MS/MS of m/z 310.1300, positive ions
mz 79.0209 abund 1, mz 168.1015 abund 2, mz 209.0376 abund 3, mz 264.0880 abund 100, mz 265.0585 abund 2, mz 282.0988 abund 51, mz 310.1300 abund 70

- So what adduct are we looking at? [M+H]+
- Formula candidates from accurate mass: C16H15N5O2 (+0.5 ppm), C8H16F5N5O2 (+1.0 ppm), C13H24FNO2S2 (-1.7 ppm), C10H21Cl2N7 (-2.7 ppm); 16 CHNOPSFCl formulas within 5 ppm
- Which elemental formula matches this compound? C16H15N5O2
- SMILES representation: CCOC(=O)c1cnn(-c2ccc(-c3ccccc3)nn2)c1N
- Instrument: Orbitrap ID-X
- Collision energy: 20% (normalized)
